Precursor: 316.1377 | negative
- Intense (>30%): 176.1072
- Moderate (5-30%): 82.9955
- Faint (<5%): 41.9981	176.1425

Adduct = [M-H]-
Candidate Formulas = C18H23NO2S (+0.1 ppm), C12H22F3NO5 (-0.1 ppm), C10H25ClFN5OS (-0.8 ppm), C11H20FN7OS (+4.9 ppm); 18 CHNOPSFCl formulas within 5 ppm
Formula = C18H23NO2S
Fragments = 82.9955 C4H3S-
Groups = amide; alcohol; benzene ring; thiophene
Smiles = CC(C)(C)c1ccc(C(=O)NCCC(O)c2cccs2)cc1
Instrument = Orbitrap ID-X
Collision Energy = NCE 30
